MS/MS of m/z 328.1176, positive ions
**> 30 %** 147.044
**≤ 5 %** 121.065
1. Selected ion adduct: [M+H]+
2. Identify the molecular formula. C18H17NO5
3. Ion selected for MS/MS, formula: C18H18NO5+
4. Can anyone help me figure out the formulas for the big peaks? 147.044 C9H7O2+
5. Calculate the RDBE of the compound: 11
6. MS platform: Orbitrap ID-X
7. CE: NCE 20
